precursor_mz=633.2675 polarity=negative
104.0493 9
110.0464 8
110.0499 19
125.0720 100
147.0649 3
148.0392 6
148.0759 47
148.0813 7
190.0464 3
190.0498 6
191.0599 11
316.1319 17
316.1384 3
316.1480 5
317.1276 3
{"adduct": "[2M-H]-", "formula": "C16H19N3O4", "fragments": "316.1319 C16H18N3O4-; 148.0759 C9H10NO-; 125.0720 C6H9N2O-", "smiles": "Cc1nn(C)c(C)c1OCC(=O)NCc1cccc(C(=O)O)c1", "name": "3-({2-[(1,3,5-trimethyl-1H-pyrazol-4-yl)oxy]acetamido}methyl)benzoic acid", "instrument": "Bruker timsTOF Pro 2", "collision_energy": "60 eV", "ccs": "240.0"}
